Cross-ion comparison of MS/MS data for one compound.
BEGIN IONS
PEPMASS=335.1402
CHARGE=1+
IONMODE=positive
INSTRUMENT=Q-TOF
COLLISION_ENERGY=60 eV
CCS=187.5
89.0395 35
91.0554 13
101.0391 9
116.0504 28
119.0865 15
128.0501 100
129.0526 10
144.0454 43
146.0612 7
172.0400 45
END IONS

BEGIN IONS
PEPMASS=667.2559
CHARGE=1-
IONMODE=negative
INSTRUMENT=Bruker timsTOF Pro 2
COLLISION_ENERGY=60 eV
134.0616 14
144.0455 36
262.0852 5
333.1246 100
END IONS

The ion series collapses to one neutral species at 334.1329 from 335.1402 as [M+H]+; 334.1316 from 667.2559 as [2M-H]-.
{"formula": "C20H18N2O3", "fragments": "from the [2M-H]- precursor, 333.1246 C20H17N2O3-, 144.0455 C9H6NO-, 134.0616 C8H8NO-", "smiles": "C1(NC(=O)c2c[nH]c(=O)c3ccccc23)CCOc2c(C)cccc21"}
